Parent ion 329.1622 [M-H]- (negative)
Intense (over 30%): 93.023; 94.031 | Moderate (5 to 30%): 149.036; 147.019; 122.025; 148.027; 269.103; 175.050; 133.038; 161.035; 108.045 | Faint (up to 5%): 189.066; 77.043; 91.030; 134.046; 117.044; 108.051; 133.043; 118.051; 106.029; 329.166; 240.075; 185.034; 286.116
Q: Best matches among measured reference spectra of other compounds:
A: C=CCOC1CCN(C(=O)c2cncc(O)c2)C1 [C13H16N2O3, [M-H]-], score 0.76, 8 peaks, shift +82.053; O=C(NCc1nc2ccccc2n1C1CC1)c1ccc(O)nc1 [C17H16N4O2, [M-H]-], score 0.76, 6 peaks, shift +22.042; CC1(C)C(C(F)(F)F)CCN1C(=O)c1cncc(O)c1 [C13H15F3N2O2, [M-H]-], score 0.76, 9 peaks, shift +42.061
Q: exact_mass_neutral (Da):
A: 330.1692
Q: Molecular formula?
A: C17H22N4O3
Q: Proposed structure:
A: CCOCC1CN(C(=O)c2cncc(O)c2)CC1c1cnn(C)c1
Q: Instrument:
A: Bruker timsTOF Pro 2
Q: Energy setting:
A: 60 eV
Q: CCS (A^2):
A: 186.0
